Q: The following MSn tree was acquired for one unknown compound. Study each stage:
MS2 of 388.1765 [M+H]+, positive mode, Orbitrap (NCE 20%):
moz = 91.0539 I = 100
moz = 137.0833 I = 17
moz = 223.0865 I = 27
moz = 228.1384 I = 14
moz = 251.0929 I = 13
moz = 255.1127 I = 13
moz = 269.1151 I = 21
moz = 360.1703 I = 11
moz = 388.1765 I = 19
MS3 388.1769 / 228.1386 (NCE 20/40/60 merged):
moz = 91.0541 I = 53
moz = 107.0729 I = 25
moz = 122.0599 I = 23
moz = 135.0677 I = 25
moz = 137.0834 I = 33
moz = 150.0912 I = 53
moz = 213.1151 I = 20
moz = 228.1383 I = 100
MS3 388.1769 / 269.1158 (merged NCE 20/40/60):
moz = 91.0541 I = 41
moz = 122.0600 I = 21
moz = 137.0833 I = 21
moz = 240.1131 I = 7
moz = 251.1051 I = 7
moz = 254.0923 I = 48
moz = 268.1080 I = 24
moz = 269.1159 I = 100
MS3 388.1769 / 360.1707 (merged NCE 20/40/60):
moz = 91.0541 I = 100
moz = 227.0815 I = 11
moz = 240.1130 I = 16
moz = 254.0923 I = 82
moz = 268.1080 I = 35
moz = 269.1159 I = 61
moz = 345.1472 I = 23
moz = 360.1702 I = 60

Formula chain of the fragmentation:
C22H22N5O2+, minus N2 gives C22H22N3O2+
FORMULA	C22H21N5O2
SMILES	COc1ccc(C)cc1NC(=O)c1nnn(Cc2ccccc2)c1-n1cccc1
